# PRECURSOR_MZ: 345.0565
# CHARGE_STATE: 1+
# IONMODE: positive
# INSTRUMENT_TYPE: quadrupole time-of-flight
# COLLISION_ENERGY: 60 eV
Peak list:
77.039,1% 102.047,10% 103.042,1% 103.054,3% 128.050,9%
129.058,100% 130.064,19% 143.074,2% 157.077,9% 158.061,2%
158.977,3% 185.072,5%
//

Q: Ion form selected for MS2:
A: [M+H]+
Q: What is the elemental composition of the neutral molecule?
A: C18H14Cl2N2O
Q: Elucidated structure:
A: CN(Cc1ccc(Cl)cc1Cl)C(=O)c1ccc2ncccc2c1
Q: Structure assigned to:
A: N-[(2,4-dichlorophenyl)methyl]-N-methylquinoline-6-carboxamide
